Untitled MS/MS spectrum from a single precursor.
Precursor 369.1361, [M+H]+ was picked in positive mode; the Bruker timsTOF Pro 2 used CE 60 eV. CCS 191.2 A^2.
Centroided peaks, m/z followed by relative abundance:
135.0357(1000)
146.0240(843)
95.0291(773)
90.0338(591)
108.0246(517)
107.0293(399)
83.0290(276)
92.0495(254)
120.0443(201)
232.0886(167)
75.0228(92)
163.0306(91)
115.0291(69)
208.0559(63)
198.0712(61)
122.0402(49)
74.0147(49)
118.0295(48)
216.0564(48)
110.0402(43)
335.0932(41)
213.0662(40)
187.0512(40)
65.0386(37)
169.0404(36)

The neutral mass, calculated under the [M+H]+ assumption, is 369.1361 - 1.0073 = 368.1288 Da.
Candidate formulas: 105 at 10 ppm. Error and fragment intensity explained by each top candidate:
C12H17FN10OS -0.9 ppm, 100%
C19H17FN4O3 +1.0 ppm, 99%
C17H22FN2O4P -3.5 ppm, 98%
C13H18FN8O2P +3.8 ppm, 100%
No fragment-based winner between C19H17FN4O3 and C12H17FN10OS; C19H17FN4O3 is assigned (+1.0 ppm, RDBE 13).
Sub-formulas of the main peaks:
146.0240 C8H4NO2+, loss of C11H14FN3O
120.0443 C7H6NO+, loss of C12H12FN3O2
95.0291 C6H4F+, loss of C13H14N4O3
92.0495 C6H6N+, loss of C13H12FN3O3
90.0338 C6H4N+, loss of C13H14FN3O3
Cleaved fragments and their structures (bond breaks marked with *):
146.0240 *C(=O)Nc1ccccc1C(*)=O
95.0291 *c1cccc(F)c1
92.0495 *Nc1ccccc1*
90.0338 *Nc1ccccc1*
Top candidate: 2-[1-(3-fluorophenyl)-5-(propan-2-yl)-1H-1,2,4-triazole-3-amido]benzoic acid, C19H17FN4O3, SMILES CC(C)c1nc(C(=O)Nc2ccccc2C(=O)O)nn1-c1cccc(F)c1
